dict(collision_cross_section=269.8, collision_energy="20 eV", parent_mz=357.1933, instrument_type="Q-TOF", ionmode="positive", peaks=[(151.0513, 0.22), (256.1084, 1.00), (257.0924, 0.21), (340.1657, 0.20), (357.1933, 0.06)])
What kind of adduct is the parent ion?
[M+H]+
Write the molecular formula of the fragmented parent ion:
C19H25N4O3+
Major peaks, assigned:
340.1657 C19H22N3O3+, 256.1084 C14H14N3O2+, 151.0513 C7H7N2O2+
Q: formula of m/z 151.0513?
C7H7N2O2+
Neutral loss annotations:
H3N (ammonia) to 340.1657
What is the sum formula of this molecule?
C19H24N4O3
rdbe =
10
Propose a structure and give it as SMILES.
CC(=O)N(Cc1ccc(NC(=O)c2cc(C(N)=O)cn2C)cc1)C(C)C
